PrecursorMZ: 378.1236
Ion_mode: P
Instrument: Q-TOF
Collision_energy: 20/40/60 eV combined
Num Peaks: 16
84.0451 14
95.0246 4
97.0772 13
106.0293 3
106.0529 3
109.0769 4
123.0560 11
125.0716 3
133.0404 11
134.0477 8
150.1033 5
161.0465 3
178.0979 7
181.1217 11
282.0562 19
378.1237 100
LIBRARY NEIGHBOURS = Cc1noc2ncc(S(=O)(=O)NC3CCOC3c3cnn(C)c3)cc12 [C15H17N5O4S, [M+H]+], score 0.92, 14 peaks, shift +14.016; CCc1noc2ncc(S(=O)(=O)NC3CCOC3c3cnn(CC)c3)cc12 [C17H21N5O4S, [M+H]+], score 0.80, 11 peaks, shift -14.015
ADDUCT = [M+H]+
CANDIDATE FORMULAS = C16H19N5O4S (+1.5 ppm), C15H21ClFN3O5 (+2.5 ppm), C12H19N5O9 (-5.2 ppm), C15H22Cl2FN5O (-5.9 ppm), C16H16FN5O5 (+7.4 ppm); 116 CHNOPSFCl formulas within 10 ppm
FORMULA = C16H19N5O4S
GROUPS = sulfonamide; pyridine; pyrazole
SMILES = CCn1cc(C2OCCC2NS(=O)(=O)c2cnc3onc(C)c3c2)cn1
